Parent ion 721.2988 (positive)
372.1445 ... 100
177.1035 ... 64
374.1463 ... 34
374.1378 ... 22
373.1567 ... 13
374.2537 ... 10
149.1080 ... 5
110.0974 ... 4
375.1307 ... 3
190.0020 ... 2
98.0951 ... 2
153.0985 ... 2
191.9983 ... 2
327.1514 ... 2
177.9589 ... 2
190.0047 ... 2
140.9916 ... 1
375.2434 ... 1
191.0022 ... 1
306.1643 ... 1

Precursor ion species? [2M+Na]+
Which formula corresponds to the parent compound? C18H24ClN3O2
What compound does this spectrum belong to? 1'-(2-chlorobenzoyl)-[1,4'-bipiperidine]-4'-carboxamide
Compound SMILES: NC(=O)C1(N2CCCCC2)CCN(C(=O)c2ccccc2Cl)CC1
MS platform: Bruker timsTOF Pro 2
CE: 60 eV
Collision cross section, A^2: 267.0
